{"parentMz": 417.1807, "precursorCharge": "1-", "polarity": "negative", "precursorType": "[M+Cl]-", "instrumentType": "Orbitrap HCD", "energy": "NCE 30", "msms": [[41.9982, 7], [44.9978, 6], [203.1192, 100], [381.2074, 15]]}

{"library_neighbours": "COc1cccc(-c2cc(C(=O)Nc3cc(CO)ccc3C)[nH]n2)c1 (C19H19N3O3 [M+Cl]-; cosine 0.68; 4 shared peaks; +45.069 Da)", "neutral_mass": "382.2117", "formula": "C20H26N6O2", "precursor_ion": "C20H26ClN6O2-", "groups": "lactam; urea; benzene ring", "smiles": "Cc1nnc2n1CC(NC(=O)Nc1cccc(CN3CCCCC3=O)c1)CC2"}
